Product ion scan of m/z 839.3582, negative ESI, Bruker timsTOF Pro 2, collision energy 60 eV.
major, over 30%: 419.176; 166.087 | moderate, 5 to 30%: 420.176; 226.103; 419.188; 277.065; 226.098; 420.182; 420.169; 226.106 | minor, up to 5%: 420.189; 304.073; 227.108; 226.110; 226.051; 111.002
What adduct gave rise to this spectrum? [2M-H]-. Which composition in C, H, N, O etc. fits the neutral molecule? C20H28N4O4S. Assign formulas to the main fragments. 419.176 C20H27N4O4S-; 226.103 C10H16N3OS-; 166.087 C9H12NO2-; 111.002 C4H3N2S-. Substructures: ester; amide; methoxy; tertiary amine; morpholine; thiazole. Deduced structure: CCc1[nH]c(C(=O)Nc2nc(CN3CC(C)OC(C)C3)cs2)c(C)c1C(=O)OC.
